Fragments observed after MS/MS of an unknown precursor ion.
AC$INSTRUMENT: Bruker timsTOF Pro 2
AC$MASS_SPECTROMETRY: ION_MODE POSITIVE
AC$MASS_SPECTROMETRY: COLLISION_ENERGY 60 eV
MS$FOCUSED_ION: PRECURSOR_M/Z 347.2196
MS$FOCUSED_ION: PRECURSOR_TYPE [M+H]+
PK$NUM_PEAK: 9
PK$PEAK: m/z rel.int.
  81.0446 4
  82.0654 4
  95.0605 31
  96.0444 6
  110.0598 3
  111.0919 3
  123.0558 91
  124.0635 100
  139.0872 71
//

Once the [M+H]+ adduct is accounted for, M = 347.2196 - 1.0073 = 346.2123 Da.
Elemental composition C17H26N6O2 (+1.7 ppm, RDBE 8), picked from 29 formulas within 10 ppm.
Peak-by-peak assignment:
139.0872 C7H11N2O+, loss of C10H16N4O
123.0558 C6H7N2O+, loss of C11H20N4O
96.0444 C5H6NO+, loss of C12H21N5O
95.0605 C5H7N2+, loss of C12H20N4O2
81.0446 C4H5N2+, loss of C13H22N4O2
Substructures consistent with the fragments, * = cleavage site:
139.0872 *Cc1c(C)nn(C)c1OC
123.0558 *c1c(C)nn(C)c1OC
95.0605 *c1c(C)nn(C)c1*
Taken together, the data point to c1cn(C2CCCN(Cc3c(C)nn(C)c3OC)C2)nc1C(=O)NC (C17H26N6O2).
